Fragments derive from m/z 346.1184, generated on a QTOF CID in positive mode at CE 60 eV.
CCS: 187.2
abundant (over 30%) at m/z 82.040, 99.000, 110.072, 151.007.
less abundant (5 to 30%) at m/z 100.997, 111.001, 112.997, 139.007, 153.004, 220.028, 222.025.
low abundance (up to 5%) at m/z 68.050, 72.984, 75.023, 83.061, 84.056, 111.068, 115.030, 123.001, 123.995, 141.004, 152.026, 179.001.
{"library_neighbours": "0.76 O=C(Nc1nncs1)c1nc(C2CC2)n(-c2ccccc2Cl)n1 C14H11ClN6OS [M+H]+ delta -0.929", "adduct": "[M+H]+", "formula": "C15H16ClN7O", "precursor_ion": "C15H17ClN7O+", "fragments": "220.028 C10H7ClN3O+; 111.001 C6H4Cl+; 110.072 C5H8N3+; 82.040 C3H4N3+; 68.050 C4H6N+", "smiles": "Cc1nc(C(=O)NCCCc2nnc[nH]2)nn1-c1ccccc1Cl"}
